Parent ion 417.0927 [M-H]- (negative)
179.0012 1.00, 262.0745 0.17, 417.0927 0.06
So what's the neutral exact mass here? 418.1008
Which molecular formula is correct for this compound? C20H17ClF2N4O2
Structure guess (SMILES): O=C(Nc1ccc(F)cc1F)N1CCC(n2cnc3cc(Cl)ccc3c2=O)CC1
What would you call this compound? 4-(7-CHLORO-4-OXO-3,4-DIHYDROQUINAZOLIN-3-YL)-N-(2,4-DIFLUOROPHENYL)PIPERIDINE-1-CARBOXAMIDE
Instrument: Orbitrap ID-X
Collision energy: 30% (normalized)
